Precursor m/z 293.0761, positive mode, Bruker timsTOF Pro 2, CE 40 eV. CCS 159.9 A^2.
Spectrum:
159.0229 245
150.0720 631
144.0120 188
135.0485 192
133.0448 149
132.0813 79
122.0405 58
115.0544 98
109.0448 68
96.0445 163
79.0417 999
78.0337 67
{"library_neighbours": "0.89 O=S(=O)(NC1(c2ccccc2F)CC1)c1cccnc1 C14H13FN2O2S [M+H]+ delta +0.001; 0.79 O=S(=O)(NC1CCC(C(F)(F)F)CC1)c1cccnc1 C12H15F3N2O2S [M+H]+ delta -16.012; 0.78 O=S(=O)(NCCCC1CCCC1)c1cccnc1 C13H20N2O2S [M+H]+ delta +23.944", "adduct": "[M+H]+", "candidate_formulas": "C14H13FN2O2S (+2.2 ppm), C6H18ClFN6S2 (-6.4 ppm), C16H14ClFO2 (+7.5 ppm); 54 CHNOPSFCl formulas within 10 ppm", "formula": "C14H13FN2O2S", "fragments": "150.0720 C9H9FN+; 144.0120 C5H6NO2S+; 133.0448 C9H6F+; 115.0544 C9H7+; 79.0417 C5H5N+", "smiles": "c1ccc(C2(NS(=O)(=O)c3cccnc3)CC2)cc1F", "name": "N-[1-(3-fluorophenyl)cyclopropyl]pyridine-3-sulfonamide"}
